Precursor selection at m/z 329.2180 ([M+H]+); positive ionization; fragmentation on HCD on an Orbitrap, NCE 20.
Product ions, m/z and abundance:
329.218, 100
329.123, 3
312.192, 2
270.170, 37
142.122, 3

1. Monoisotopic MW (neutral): 328.2111
2. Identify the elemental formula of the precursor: C15H29N4O4+
3. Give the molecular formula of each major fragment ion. 270.170 C14H24NO4+, 142.122 C8H16NO+
4. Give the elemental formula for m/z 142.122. C8H16NO+
5. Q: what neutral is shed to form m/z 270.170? CH5N3
6. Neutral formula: C15H28N4O4
7. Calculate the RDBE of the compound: 4
8. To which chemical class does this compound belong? Amino acids, peptides, and analogues
9. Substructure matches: carboxylic acid, amide, alcohol, guanidine
10. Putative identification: Peramivir
11. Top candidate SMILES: CCC(CC)C(NC(C)=O)C1C(N=C(N)N)CC(C(=O)O)C1O
